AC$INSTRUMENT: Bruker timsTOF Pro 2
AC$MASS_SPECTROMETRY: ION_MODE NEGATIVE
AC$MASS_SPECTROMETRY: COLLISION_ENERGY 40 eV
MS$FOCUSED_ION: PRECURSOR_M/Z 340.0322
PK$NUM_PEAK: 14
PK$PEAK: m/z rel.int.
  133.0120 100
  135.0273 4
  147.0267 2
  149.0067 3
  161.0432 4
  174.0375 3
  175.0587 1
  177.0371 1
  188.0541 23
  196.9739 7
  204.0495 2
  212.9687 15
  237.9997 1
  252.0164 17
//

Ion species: [M-H]-. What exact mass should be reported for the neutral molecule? 341.0392. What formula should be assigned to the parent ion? C14H14NO5S2-. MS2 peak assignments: 252.0164 C11H10NO2S2-; 196.9739 C8H5O2S2-; 135.0273 C8H7S-; 133.0120 C8H5S-. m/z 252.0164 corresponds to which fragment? C11H10NO2S2-. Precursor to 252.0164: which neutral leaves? C3H4O3. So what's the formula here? C14H15NO5S2. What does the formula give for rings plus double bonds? 8. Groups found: carboxylic acid, sulfonamide, benzene ring, morpholine, thiophene. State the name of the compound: (2R,3S)-4-(1-benzothiophene-3-sulfonyl)-2-methylmorpholine-3-carboxylic acid. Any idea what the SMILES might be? CC1OCCN(S(=O)(=O)c2csc3ccccc23)C1C(=O)O.
